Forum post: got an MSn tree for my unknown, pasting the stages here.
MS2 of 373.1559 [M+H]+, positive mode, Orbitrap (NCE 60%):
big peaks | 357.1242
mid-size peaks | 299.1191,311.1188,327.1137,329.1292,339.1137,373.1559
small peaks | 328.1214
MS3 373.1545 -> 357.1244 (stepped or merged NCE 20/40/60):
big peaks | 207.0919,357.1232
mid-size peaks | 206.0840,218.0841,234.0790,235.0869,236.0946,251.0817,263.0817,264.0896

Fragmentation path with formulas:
C23H21N2O3+ -(CH4)-> C22H17N2O3+
Deduce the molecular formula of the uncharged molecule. C23H20N2O3. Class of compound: Benzenoids > Benzene and substituted derivatives > Diphenylethers. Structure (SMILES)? COc1cc2nccc(Nc3cccc(Oc4ccccc4)c3)c2cc1OC.
